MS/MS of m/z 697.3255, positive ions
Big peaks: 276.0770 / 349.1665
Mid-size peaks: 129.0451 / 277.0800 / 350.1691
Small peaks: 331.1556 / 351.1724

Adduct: [2M+H]+
Formula: C20H20N4O2
Groups: amide, benzene ring
Smiles: CCN(CC)C(=O)c1cccc(NC(=O)c2cnc3ccccc3n2)c1
Instrument: Bruker timsTOF Pro 2
Collision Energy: 20/40/60 eV combined
Ccs: 258.8
